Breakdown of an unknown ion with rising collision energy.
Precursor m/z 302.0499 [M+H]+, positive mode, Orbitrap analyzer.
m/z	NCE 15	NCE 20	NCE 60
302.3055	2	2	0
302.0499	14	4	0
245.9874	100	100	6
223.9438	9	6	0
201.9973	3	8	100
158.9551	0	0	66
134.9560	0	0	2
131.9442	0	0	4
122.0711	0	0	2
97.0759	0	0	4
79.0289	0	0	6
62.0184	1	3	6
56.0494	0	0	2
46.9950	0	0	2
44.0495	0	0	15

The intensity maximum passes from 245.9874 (C7H9BrN3O2+) at low energy to 201.9973 (C6H9BrN3+) at high energy.
Label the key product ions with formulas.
245.9874 C7H9BrN3O2+; 201.9973 C6H9BrN3+; 158.9551 C4H4BrN2+; 44.0495 C2H6N+
MolecularFormula:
C11H16BrN3O2
Resolved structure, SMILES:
CC(C)(C)OC(=O)N1CCn2cnc(Br)c2C1
